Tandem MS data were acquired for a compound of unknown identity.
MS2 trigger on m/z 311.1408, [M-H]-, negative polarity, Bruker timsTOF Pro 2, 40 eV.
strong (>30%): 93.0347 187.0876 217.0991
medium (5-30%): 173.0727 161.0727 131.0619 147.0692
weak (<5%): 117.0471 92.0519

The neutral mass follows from [M-H]- as 311.1408 + 1.0073 = 312.1481 Da.
Formula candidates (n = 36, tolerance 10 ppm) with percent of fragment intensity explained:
C11H20N8OS 0.0 ppm, 100%
C15H21FN2O4 -1.5 ppm, 100%
C18H20N2O3 +2.2 ppm, 100%
C13H21ClN6O +4.9 ppm, 100%
C12H21N6O2P +5.5 ppm, 100%
Fragment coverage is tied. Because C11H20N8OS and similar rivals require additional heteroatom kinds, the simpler C18H20N2O3 is chosen (+2.2 ppm; RDBE 10).
Can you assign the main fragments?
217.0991 C12H13N2O2-, loss of C6H6O
187.0876 C11H11N2O-, loss of C7H8O2
173.0727 C10H9N2O-, loss of C8H10O2
161.0727 C9H9N2O-, loss of C9H10O2
147.0692 C9H9NO-, loss of C9H10NO2
131.0619 C8H7N2-, loss of C10H12O3
93.0347 C6H5O-, loss of C12H14N2O2
Matched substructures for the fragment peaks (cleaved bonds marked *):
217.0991 *CCNC(=O)c1cccc(NC(=O)CC)c1
161.0727 *CCNC(=O)c1cccc(N*)c1
147.0692 *c1cccc(NC(=O)CC)c1
93.0347 *Oc1ccccc1
We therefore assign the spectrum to c1ccc(NC(=O)CC)cc1C(=O)NCCOc1ccccc1, a compound of formula C18H20N2O3.
